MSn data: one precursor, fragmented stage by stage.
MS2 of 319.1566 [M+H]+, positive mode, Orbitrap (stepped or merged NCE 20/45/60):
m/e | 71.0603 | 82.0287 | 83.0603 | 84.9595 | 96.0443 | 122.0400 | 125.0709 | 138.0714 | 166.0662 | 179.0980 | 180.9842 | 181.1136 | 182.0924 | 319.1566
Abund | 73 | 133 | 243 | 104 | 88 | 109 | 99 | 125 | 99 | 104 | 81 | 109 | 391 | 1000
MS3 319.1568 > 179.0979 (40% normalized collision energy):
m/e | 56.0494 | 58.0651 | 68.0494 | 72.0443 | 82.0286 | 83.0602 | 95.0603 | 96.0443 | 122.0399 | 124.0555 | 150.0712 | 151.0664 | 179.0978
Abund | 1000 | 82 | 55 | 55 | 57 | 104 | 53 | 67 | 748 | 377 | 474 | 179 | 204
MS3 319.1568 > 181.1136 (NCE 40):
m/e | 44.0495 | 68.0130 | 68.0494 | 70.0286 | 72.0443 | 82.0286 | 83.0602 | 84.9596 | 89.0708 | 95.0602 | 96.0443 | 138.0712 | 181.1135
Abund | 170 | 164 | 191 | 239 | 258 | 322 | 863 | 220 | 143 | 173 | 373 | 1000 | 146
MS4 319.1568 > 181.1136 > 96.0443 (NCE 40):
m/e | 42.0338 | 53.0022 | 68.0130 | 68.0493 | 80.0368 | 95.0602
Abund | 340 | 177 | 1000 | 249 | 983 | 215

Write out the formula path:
C16H20FN4O2+ -(C6H8N2O2)-> C10H12FN2+
C16H20FN4O2+ -(C6H6N2O2)-> C10H14FN2+
1. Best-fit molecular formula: C16H19FN4O2
2. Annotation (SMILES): Cn1c(N2CCN(c3ccccc3F)CC2)cc(=O)n(C)c1=O
3. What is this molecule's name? 6-[4-(2-fluorophenyl)piperazin-1-yl]-1,3-dimethyl-1,2,3,4-tetrahydropyrimidine-2,4-dione
